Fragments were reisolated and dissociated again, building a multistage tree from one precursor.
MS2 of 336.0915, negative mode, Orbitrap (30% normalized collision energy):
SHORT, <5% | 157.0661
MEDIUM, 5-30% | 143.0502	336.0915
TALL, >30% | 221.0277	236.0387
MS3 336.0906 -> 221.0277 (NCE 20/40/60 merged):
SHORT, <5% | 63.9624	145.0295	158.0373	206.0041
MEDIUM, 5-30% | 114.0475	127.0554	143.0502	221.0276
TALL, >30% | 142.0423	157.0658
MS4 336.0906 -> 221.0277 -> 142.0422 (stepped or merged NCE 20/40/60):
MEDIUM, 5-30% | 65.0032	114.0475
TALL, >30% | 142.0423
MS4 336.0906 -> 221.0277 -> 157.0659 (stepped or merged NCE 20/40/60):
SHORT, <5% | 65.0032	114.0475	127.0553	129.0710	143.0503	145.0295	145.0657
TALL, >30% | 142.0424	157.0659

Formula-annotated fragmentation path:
C16H18NO5S- -(C5H9NO2)-> C11H9O3S- -(CH3O2S)-> C10H6O-
C16H18NO5S- -(C5H9NO2)-> C11H9O3S- -(O2S)-> C11H9O-
Which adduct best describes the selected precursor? [M-H]-. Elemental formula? C16H19NO5S. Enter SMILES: COc1ccc(S(=O)(=O)NC(C(=O)O)C(C)C)c2ccccc12.
